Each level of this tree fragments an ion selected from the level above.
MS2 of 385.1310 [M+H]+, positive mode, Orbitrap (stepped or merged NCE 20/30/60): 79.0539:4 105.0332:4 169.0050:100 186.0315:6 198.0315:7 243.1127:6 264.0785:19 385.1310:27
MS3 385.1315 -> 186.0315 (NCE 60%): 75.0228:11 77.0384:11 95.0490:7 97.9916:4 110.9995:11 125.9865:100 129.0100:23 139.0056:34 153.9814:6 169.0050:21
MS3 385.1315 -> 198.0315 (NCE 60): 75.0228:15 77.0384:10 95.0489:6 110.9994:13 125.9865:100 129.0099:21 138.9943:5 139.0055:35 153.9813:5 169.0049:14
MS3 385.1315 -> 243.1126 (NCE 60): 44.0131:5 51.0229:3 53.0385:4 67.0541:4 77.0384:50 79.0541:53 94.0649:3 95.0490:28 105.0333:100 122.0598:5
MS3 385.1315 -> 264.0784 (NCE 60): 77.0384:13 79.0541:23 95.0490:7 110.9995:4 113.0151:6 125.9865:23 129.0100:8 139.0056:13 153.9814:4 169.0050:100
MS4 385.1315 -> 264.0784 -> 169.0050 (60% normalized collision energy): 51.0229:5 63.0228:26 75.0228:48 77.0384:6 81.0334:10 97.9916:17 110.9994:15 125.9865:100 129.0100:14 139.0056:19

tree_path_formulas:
C21H22ClN2O3+ -(C13H13NO)-> C8H9ClNO2+
C21H22ClN2O3+ -(C12H13NO)-> C9H9ClNO2+
C21H22ClN2O3+ -(C7H7ClO)-> C14H15N2O2+
C21H22ClN2O3+ -(C7H7NO)-> C14H15ClNO2+ -(C6H9N)-> C8H6ClO2+
Based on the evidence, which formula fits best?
C21H21ClN2O3
Structure, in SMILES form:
C1(NC(=O)c2ccccc2)CC2CC1N(C(=O)c1ccc(Cl)cc1OC)C2
